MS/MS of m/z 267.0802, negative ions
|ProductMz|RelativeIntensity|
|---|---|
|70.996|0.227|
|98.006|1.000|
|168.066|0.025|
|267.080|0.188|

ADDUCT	[M-H]-
FORMULA	C12H16N2O3S
FRAGMENTS	98.006 C4H4NS-
RDBE	6
SMILES	Cc1ncsc1C(=O)NC1(C(=O)O)CCCCC1
INSTRUMENT	Orbitrap ID-X
COLLISION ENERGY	NCE 30
